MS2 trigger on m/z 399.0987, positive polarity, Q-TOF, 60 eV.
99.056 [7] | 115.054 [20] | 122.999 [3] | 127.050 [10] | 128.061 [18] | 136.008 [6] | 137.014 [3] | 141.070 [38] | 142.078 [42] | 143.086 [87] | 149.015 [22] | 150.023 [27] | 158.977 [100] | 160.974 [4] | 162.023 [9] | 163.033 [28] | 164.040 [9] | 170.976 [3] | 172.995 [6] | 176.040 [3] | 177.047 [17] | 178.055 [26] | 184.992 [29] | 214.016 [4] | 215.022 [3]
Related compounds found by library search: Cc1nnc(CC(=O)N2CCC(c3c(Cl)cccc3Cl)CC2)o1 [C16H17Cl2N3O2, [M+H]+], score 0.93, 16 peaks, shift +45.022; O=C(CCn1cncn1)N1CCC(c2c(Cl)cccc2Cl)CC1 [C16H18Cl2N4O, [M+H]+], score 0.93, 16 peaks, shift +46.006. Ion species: [M+H]+. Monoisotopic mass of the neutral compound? 398.0912. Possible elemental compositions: C17H20Cl2N4O3 (+0.4 ppm), C17H22ClF3O3S (-4.0 ppm), C28H14O3 (-7.2 ppm); 216 CHNOPSFCl formulas within 10 ppm. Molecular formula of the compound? C17H20Cl2N4O3. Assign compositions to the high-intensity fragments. 184.992 C9H7Cl2+; 178.055 C11H11Cl+; 163.033 C10H8Cl+; 158.977 C7H5Cl2+; 150.023 C9H7Cl+; 143.086 C11H11+; 142.078 C11H10+; 141.070 C11H9+. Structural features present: imide, urea, benzene ring, piperidine, aryl chloride. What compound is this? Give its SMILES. N(CCN1C(=O)CNC1=O)C(=O)N1CCC(c2c(Cl)cccc2Cl)CC1.
